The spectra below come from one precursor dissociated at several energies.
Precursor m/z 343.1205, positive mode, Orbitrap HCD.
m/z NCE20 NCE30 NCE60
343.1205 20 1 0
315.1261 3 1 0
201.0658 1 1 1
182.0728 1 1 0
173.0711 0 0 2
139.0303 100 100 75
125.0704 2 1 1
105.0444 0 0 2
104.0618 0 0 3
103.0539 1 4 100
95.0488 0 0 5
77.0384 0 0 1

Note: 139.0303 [C8H8Cl+] is the top peak at low CE, replaced by 103.0539 [C8H7+] once the energy is high.
Adduct	[M+H]+
Fragments	139.0303 C8H8Cl+; 103.0539 C8H7+
Formula	C19H19ClN2O2
Smiles	Cc1ccc(N2C(=O)CC(NCCc3ccc(Cl)cc3)C2=O)cc1
